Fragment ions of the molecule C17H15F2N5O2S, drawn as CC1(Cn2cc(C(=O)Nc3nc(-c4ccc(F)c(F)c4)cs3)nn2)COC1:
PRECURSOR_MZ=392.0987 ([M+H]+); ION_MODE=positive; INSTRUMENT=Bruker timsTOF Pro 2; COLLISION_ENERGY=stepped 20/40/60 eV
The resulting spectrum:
mass, int, Ion
127.036, 30, 
213.030, 45, C9H7F2N2S+
225.030, 42, 
239.009, 61, C10H5F2N2OS+
292.035, 26, 
334.082, 64, 
364.092, 98, 
392.098, 100, C17H16F2N5O2S+
CCS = 196.3
